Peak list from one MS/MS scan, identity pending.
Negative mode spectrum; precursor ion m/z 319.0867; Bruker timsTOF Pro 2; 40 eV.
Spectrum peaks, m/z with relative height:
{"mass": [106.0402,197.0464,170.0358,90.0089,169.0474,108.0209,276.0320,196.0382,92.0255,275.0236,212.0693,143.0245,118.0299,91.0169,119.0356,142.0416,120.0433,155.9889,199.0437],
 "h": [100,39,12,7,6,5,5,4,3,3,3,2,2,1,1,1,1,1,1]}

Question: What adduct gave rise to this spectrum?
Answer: [M-H]-
Question: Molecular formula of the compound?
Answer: C14H16N4O3S
Question: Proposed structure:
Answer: CC(C)Oc1ccc(S(=O)(=O)Nc2nn(C)cc2C#N)cc1
Question: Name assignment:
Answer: N-(4-cyano-1-methyl-1H-pyrazol-3-yl)-4-(propan-2-yloxy)benzene-1-sulfonamide
